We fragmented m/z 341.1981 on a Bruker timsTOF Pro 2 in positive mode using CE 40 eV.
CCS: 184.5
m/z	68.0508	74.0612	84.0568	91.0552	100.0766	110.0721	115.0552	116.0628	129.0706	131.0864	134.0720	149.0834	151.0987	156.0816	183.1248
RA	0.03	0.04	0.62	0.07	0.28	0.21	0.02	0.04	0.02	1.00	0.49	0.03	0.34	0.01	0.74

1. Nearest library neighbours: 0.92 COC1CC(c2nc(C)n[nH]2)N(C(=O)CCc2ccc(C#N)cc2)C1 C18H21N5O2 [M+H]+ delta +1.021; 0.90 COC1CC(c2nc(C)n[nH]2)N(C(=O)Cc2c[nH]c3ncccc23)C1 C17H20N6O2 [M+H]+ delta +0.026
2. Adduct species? [M+H]+
3. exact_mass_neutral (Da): 340.1899
4. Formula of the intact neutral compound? C19H24N4O2
5. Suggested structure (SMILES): COC1CC(c2nc(C)n[nH]2)N(C(=O)Cc2ccc3c(c2)CCC3)C1
